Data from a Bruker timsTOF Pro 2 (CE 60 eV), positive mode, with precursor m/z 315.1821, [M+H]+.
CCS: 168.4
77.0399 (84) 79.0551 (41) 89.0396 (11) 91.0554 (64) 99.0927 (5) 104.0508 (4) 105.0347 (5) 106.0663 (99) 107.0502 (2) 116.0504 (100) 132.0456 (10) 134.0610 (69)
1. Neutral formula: C17H22N4O2
2. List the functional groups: amide; tertiary amine; aniline nitrogen; benzene ring; piperazine
3. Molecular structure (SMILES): CNc1ccccc1C(=O)N1CCN(Cc2cc(C)on2)CC1
